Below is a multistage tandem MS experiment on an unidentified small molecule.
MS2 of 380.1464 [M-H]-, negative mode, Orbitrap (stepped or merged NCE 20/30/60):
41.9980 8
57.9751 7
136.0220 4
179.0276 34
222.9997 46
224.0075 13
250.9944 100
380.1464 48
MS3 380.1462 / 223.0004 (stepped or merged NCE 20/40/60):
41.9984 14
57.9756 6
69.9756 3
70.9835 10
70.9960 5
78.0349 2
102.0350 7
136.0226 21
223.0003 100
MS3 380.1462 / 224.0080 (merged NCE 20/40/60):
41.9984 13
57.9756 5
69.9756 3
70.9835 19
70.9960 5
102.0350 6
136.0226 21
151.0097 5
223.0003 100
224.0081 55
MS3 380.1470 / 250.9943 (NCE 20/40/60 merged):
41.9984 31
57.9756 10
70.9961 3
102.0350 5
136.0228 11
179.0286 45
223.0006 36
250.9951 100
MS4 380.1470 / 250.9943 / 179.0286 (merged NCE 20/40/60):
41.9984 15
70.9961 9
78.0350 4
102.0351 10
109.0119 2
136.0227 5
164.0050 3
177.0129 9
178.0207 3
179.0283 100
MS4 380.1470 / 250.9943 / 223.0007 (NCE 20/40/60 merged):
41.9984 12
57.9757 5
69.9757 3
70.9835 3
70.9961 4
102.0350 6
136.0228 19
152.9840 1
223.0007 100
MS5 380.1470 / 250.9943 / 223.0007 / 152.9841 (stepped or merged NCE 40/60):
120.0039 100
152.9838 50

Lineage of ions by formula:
C18H26N3O2S2-, minus C9H19NO gives C9H7N2OS2-
C18H26N3O2S2-, minus C9H18NO gives C9H8N2OS2-
C18H26N3O2S2-, minus C8H19N gives C10H7N2O2S2-, minus C2OS gives C8H7N2OS-
C18H26N3O2S2-, minus C8H19N gives C10H7N2O2S2-, minus CO gives C9H7N2OS2-
Elemental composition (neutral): C18H27N3O2S2. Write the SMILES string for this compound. CCCCN(CCCC)C(=O)CSc1nc2sc(C)c(C)c2c(=O)[nH]1.
